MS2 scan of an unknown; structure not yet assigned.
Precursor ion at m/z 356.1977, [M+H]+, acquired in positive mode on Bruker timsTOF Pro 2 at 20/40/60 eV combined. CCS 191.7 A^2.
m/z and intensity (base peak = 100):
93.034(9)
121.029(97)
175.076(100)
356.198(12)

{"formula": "C20H25N3O3", "name": "(2S,3S)-1-(4-cyclobutoxybenzoyl)-2-methyl-3-(5-methyl-1,3,4-oxadiazol-2-yl)piperidine", "smiles": "Cc1nnc(C2CCCN(C(=O)c3ccc(OC4CCC4)cc3)C2C)o1"}
